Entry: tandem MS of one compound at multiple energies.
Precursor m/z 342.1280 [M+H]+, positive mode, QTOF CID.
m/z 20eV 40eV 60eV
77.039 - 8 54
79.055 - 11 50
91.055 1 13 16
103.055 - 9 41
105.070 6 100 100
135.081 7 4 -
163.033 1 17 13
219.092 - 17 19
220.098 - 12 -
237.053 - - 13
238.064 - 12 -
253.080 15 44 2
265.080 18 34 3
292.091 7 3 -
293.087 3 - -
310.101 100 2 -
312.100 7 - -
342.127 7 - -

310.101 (C17H16N3OS+) dominates at low energy and 105.070 (C8H9+) at high energy.
FORMULA: C18H19N3O2S
SMILES: COCc1cccc(CNC(=O)Cn2ccc(-c3ccsc3)n2)c1
